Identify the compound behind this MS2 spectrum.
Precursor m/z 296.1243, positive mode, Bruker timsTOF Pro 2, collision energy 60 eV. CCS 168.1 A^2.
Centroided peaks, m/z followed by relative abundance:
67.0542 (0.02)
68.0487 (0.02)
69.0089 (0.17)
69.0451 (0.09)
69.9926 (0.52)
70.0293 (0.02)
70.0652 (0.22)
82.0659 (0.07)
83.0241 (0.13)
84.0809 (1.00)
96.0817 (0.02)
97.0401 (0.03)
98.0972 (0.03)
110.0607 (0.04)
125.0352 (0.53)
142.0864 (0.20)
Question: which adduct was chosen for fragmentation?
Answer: [M+H]+
Question: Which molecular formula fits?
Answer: C13H17N3O5
Question: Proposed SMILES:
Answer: COC(=O)C1CCCCN1C(=O)C(=O)Nc1cc(C)on1
